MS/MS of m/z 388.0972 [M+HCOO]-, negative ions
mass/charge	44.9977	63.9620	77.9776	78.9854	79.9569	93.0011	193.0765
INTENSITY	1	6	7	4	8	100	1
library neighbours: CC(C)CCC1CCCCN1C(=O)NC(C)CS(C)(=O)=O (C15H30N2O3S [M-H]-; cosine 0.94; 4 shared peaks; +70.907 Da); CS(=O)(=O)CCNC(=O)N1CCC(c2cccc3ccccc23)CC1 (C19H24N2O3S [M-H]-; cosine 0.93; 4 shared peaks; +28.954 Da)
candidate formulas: C17H17N3O3S (-0.2 ppm), C12H12F3N7O2 (-4.3 ppm), C11H19ClF5NO3 (+4.8 ppm), C14H15F6NO2 (-5.0 ppm); 40 CHNOPSFCl formulas within 5 ppm
formula: C17H17N3O3S
precursor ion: C18H18N3O5S-
fragments: 93.0011 C2H5O2S-, 79.9569 O3S-, 77.9776 CH2O2S-
rdbe: 11
smiles: CS(=O)(=O)CC(=O)NCc1ccc(-n2cnc3ccccc32)cc1
instrument: Orbitrap ID-X
collision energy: NCE 60%
